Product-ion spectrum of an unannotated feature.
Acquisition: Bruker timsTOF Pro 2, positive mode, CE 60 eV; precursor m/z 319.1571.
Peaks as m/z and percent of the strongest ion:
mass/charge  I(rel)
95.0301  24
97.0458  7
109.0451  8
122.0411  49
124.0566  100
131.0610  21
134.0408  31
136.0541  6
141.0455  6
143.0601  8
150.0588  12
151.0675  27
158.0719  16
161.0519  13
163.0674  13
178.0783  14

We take [M+H]+, so the intact neutral weighs 319.1571 - 1.0073 = 318.1498 Da.
Only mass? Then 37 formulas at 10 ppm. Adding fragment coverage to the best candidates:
C9H19FN10S -0.2 ppm, 88%
C16H19FN4O2 +1.9 ppm, 100%
C11H17F3N8 -9.4 ppm, 86%
In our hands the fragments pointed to C16H19FN4O2: +1.9 ppm, RDBE 9.
Interpretation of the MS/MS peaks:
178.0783 C9H9FN3+, loss of C7H11NO2
163.0674 C9H8FN2+, loss of C7H12N2O2
161.0519 C9H6FN2+, loss of C7H14N2O2
109.0451 C7H6F+, loss of C9H14N4O2; fluorobenzyl
95.0301 C6H4F+, loss of C10H16N4O2
Which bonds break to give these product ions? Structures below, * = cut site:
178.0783 *Nc1cnn(-c2ccccc2F)c1
163.0674 *c1cnn(-c2ccccc2F)c1
161.0519 *c1cnn(-c2ccccc2F)c1
95.0301 *c1ccccc1F
Note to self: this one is n1cc(NC(=O)CNC(=O)C(C)(C)C)cn1-c1ccccc1F, C16H19FN4O2.
